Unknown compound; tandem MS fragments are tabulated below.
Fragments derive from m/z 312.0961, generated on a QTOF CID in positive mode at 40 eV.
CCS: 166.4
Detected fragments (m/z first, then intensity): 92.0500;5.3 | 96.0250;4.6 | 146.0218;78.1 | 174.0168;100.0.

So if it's [M+H]+, the molecule itself is 312.0961 - 1.0073 = 311.0888 Da.
formula_candidates=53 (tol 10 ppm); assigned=C14H12F3N3O2; error=+2.1 ppm; rdbe=9
Fragment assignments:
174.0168 C7H3F3NO+, loss of C7H10N2O
146.0218 C6H3F3N+, loss of C8H10N2O2
92.0500 C6H6N+, loss of C8H7F3N2O2
Taken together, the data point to N-(2-methoxy-5-methylpyridin-3-yl)-2-(trifluoromethyl)pyridine-3-carboxamide (C14H12F3N3O2; COc1ncc(C)cc1NC(=O)c1cccnc1C(F)(F)F).
